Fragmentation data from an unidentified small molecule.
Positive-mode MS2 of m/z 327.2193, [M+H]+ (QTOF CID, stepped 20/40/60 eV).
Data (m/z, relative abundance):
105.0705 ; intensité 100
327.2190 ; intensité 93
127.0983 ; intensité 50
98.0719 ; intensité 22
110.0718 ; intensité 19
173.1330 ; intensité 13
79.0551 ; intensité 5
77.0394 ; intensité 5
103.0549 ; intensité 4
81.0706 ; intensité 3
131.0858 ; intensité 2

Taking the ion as [M+H]+, the neutral mass is 327.2193 - 1.0073 = 326.2120 Da.
formula_candidates=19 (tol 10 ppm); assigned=C19H26N4O; error=+4.2 ppm; rdbe=9
Breaking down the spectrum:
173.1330 C13H17+, loss of C6H10N4O
127.0983 C5H11N4+, loss of C14H16O
110.0718 C5H8N3+, loss of C14H19NO
105.0705 C8H9+, loss of C11H18N4O
98.0719 C4H8N3+, loss of C15H19NO
79.0551 C6H7+, loss of C13H20N4O
77.0394 C6H5+, loss of C13H22N4O; phenyl
The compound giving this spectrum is N-[(4,5-dimethyl-4H-1,2,4-triazol-3-yl)methyl]-1-(2-methylphenyl)cyclohexane-1-carboxamide, C19H26N4O, SMILES Cc1ccccc1C1(C(=O)NCc2nnc(C)n2C)CCCCC1.
